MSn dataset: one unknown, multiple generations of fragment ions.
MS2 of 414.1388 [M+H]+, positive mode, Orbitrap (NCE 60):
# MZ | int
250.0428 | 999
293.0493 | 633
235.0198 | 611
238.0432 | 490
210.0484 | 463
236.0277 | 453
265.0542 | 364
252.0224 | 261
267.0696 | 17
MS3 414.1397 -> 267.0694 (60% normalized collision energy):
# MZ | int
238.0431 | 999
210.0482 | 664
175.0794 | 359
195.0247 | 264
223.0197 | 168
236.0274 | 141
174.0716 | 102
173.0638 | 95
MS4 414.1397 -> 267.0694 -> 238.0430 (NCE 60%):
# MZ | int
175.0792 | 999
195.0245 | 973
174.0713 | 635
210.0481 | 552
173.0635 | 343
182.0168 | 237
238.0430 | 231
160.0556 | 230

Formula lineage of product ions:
C22H22ClFN3O2+ -(C9H9NO)-> C13H13ClFN2O+ -(CH3N)-> C12H10ClFNO+
- What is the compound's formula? C22H21ClFN3O2
- Can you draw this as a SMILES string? Cc1ccc(C)c(NC(=O)N2CCc3c(c(=O)c4ccc(Cl)c(F)c4n3C)C2)c1
